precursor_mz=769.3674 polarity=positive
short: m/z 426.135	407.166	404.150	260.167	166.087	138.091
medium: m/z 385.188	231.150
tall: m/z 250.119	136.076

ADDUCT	[2M+H]+
NEUTRAL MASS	384.1798
FORMULA	C20H24N4O4
SMILES	COc1cccc(N2CC(C(=O)N3CCC(c4nc(C)no4)CC3)CC2=O)c1
INSTRUMENT	Bruker timsTOF Pro 2
COLLISION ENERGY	60 eV
CCS	277.4
